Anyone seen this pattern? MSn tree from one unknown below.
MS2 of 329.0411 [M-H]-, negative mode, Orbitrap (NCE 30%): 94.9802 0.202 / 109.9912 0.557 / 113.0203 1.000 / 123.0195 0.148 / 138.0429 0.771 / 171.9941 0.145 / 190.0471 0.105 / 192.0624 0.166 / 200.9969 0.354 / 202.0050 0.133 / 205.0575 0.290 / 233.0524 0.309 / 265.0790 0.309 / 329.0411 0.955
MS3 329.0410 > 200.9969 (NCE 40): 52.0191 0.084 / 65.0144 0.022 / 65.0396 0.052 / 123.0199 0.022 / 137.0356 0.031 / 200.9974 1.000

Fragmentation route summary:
C13H11F2N2O4S- -(C7H6F2)-> C6H5N2O4S-
1. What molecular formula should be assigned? C13H12F2N2O4S
2. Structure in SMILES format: COC(=O)C1=CN(Cc2cc(F)cc(F)c2)S(=O)(=O)N=C1C
